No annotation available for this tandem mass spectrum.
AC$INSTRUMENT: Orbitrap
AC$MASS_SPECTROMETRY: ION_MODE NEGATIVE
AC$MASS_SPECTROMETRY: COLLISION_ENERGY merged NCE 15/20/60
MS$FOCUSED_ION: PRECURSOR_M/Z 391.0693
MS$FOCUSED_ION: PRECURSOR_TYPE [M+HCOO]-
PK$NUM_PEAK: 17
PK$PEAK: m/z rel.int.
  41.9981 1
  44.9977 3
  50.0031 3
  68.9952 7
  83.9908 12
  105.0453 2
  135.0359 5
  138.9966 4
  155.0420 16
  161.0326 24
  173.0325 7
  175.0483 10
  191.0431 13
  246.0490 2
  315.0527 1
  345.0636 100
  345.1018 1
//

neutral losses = CH2O2 (formic acid from the adduct) to 345.0636
formula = C13H13F3N4O2S
groups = amide; pyrazole; thiazole; trifluoromethyl
smiles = O=C(Cn1nc(C(F)(F)F)c2c1CCOC2)NCc1nccs1
